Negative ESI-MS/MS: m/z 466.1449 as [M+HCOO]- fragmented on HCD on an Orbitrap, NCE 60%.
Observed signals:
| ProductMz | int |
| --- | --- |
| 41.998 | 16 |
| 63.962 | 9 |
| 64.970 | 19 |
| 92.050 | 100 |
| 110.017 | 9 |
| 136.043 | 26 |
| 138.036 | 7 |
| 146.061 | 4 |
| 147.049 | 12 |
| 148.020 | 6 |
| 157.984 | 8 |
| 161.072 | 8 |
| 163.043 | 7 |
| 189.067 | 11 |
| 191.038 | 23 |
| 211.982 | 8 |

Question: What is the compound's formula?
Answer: C20H24FN3O4S
Question: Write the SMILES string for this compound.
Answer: CCN(CC)S(=O)(=O)c1cc(C(=O)NC(C)C(=O)Nc2ccccc2)ccc1F
